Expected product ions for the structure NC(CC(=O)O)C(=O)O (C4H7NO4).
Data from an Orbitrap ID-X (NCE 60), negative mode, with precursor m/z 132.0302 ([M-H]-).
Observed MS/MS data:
# high
41.9981; 71.0135 [C3H3O2-]; 72.0086 [C2H2NO2-]; 88.0401 [C3H6NO2-]
